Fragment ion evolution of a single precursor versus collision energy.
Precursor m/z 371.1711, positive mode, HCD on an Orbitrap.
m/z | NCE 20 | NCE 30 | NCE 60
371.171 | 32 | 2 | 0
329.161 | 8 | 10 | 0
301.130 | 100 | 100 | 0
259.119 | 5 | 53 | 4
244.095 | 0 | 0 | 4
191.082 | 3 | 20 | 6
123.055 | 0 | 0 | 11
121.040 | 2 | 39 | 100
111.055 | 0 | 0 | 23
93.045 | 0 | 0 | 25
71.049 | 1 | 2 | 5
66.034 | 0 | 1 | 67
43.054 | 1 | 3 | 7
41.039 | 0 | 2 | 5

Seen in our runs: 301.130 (C15H17N4O3+) tops the low-energy scan, 121.040 (C6H5N2O+) tops the high-energy scan.
Q: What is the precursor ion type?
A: [M+H]+
Q: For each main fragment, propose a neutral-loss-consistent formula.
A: 329.161 C17H21N4O3+; 301.130 C15H17N4O3+; 259.119 C13H15N4O2+; 191.082 C10H11N2O2+; 123.055 C6H7N2O+; 121.040 C6H5N2O+; 93.045 C5H5N2+; 66.034 C4H4N+
Q: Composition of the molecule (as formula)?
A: C19H22N4O4
Q: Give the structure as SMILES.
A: COc1ccc(NC(C)=O)cc1NC(=O)c1ccnc(NC(=O)C(C)C)c1
